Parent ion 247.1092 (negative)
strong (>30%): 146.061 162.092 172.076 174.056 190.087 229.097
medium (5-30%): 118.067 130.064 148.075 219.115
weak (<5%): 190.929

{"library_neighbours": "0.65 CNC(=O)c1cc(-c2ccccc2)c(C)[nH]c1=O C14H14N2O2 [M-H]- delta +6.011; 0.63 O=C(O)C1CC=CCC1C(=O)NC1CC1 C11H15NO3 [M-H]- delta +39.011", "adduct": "[M-H]-", "formula": "C13H16N2O3", "fragments": "229.097 C13H13N2O2-; 190.087 C11H12NO2-; 174.056 C10H8NO2-; 162.092 C10H12NO-; 146.061 C9H8NO-", "groups": "amide, alcohol, benzene ring", "smiles": "CNC(=O)CC(=O)NC1c2ccccc2CC1O", "name": "N'-[(1R,2S)-2-hydroxy-2,3-dihydro-1H-inden-1-yl]-N-methylpropanediamide", "instrument": "Bruker timsTOF Pro 2", "collision_energy": "20 eV", "ccs": "158.8"}
